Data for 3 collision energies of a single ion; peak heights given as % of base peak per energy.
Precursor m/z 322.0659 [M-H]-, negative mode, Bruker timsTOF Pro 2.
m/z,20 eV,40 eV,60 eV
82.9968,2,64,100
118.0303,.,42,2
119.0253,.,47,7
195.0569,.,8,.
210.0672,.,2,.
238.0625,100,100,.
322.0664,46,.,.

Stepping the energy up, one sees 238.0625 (C13H8N3O2-) lose its lead to 82.9968 (C4H3S-).
Q: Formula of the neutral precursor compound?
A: C17H13N3O2S
Q: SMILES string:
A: O=C(Nc1cccnc1)c1cccc(NC(=O)c2cccs2)c1
